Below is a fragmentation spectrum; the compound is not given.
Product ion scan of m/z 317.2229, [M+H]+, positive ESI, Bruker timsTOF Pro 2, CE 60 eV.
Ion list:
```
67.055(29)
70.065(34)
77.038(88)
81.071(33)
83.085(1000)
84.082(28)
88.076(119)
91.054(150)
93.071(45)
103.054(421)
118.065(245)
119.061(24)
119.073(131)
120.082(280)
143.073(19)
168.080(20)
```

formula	C19H28N2O2
smiles	CCC1(C(=O)NCC(c2ccccc2)N2CCOCC2)CCC1
